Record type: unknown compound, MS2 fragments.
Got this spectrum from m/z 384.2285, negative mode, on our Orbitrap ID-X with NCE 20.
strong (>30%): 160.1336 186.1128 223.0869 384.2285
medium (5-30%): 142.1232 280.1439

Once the [M-H]- adduct is accounted for, M = 384.2285 + 1.0073 = 385.2358 Da.
Candidates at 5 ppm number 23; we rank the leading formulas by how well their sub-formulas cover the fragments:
C12H29F2N9O3 -0.9 ppm, 100%
C22H31N3O3 -2.0 ppm, 100%
C13H33FN7O3P -2.3 ppm, 97%
C14H35N5O5S -0.3 ppm, 83%
Tie-break: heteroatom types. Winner C22H31N3O3 (-2.0 ppm, RDBE 9); runner-up C12H29F2N9O3 needs more element kinds.
Working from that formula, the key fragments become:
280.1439 C17H18N3O-, loss of C5H12O2
223.0869 C14H11N2O-, loss of C8H19NO2
186.1128 C9H16NO3-, loss of C13H14N2
160.1336 C8H18NO2-, loss of C14H12N2O
142.1232 C8H16NO-, loss of C14H14N2O2
Fragment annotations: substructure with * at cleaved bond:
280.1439 *CC(C*)NC(=O)NC(C)c1ccc(-c2ccncc2)cc1
223.0869 *C(=O)NC(C)c1ccc(-c2ccncc2)cc1
186.1128 *C(=O)NC(CO)CC(O)C(C)(C)C
160.1336 *NC(CO)CC(O)C(C)(C)C
Solution: 3-(1,4-dihydroxy-5,5-dimethylhexan-2-yl)-1-{1-[4-(pyridin-4-yl)phenyl]ethyl}urea (C22H31N3O3), SMILES C(C)(C)(C)C(O)CC(CO)NC(=O)NC(C)c1ccc(-c2ccncc2)cc1.
